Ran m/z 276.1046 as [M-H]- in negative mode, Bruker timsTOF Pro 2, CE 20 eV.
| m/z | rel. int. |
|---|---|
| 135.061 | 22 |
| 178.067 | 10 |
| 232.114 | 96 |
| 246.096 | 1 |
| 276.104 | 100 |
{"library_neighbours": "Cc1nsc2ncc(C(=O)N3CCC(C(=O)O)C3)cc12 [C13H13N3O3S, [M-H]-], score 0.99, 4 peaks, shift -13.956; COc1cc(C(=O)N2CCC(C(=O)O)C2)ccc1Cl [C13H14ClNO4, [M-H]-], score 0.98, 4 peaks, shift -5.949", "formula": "C15H16FNO3", "smiles": "O=C(O)C1CCN(C(=O)C2CC2c2cccc(F)c2)C1"}
